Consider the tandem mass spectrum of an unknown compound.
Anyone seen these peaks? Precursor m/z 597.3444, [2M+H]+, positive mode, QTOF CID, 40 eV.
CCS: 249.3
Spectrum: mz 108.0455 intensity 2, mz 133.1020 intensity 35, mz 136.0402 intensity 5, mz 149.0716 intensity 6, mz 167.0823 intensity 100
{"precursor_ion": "C36H45N4O4+", "formula": "C18H22N2O2", "groups": "amide, phenol, benzene ring, pyridine", "name": "N-[1-(2,4-dimethylphenyl)ethyl]-6-hydroxy-N,4-dimethylpyridine-2-carboxamide", "smiles": "Cc1cc(C)ccc1C(C)N(C)C(=O)c1cc(C)cc(O)n1"}
